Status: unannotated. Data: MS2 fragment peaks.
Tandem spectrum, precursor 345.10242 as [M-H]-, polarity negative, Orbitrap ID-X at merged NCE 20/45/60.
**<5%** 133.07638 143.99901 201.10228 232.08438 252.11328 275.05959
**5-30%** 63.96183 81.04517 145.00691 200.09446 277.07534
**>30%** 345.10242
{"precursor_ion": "C16H17N4O3S-", "formula": "C16H18N4O3S", "groups": "amide; aniline nitrogen; sulfonamide; benzene ring; pyrazole", "smiles": "Cn1cc(S(=O)(=O)Nc2ccc3c(c2)N(C(=O)C2CC2)CC3)cn1"}
